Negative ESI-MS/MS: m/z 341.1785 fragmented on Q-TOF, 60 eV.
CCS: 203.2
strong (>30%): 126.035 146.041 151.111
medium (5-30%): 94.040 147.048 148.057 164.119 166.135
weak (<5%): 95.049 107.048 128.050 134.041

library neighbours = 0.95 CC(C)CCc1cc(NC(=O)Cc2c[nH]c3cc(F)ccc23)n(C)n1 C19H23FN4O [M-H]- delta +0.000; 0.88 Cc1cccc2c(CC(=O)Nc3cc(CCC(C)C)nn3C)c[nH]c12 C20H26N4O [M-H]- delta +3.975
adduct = [M-H]-
formula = C19H23FN4O
fragments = 146.041 C9H5FN-, 126.035 C9H4N-, 94.040 C4H4N3-
smiles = CC(C)CCc1cc(NC(=O)Cc2c[nH]c3ccc(F)cc23)n(C)n1
